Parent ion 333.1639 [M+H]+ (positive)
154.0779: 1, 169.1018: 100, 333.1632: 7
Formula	C18H24N2O2S
Fragments	169.1018 C13H13+
Name	1-[(2-ethylnaphthalen-1-yl)methyl]piperidine-4-sulfonamide
Smiles	CCc1ccc2ccccc2c1CN1CCC(S(N)(=O)=O)CC1
Instrument	Bruker timsTOF Pro 2
Collision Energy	20 eV
Ccs	178.5
